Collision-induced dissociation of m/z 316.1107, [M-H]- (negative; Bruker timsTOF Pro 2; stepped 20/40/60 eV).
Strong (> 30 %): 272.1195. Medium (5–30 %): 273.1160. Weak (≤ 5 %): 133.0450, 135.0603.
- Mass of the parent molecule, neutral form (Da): 317.1176
- Candidate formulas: C10H24ClN3O4S (+1.2 ppm), C9H22ClFN5O2P (-1.2 ppm), C16H16FN3O3 (+1.3 ppm); 50 CHNOPSFCl formulas within 10 ppm
- Molecular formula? C16H16FN3O3
- Elemental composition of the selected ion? C16H15FN3O3-
- Fragmentation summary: 272.1195 C15H15FN3O-
- Precursor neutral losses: CO2 (carbon dioxide) to 272.1195
- Which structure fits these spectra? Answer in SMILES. Cn1nccc1C(NC(=O)C1CCc2cc(F)ccc21)C(=O)O
- Structure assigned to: 2-[(5-fluoro-2,3-dihydro-1H-inden-1-yl)formamido]-2-(1-methyl-1H-pyrazol-5-yl)acetic acid
